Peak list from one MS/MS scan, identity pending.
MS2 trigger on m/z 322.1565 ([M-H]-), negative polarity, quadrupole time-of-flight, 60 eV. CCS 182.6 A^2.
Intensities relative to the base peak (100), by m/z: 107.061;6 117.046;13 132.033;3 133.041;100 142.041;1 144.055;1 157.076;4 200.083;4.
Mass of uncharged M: 323.1634
Which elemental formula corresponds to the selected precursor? C19H20N3O2-
m/z 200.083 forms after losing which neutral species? C8H10O
MolecularFormula: C19H21N3O2
Sum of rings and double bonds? 11
Which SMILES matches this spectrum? N1C(=O)CCC1C(=O)Nc1ccccc1NCc1ccccc1C
